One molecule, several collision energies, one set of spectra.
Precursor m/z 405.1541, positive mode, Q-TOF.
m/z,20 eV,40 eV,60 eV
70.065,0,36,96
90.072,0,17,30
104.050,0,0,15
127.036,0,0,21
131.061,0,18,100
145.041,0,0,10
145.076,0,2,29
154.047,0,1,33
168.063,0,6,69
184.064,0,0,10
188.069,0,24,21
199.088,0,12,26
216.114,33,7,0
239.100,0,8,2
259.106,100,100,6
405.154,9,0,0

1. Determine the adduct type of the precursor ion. [M+H]+
2. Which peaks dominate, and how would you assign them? 259.106 C12H14F3N2O+; 145.076 C9H9N2+; 127.036 C7H5F2+; 104.050 C7H6N+; 70.065 C4H8N+
3. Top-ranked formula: C20H19F3N4O2
4. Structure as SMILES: c1(NC(=O)C(C)N(C)CC(=O)Nc2ccccc2C(F)(F)F)ccccc1C#N
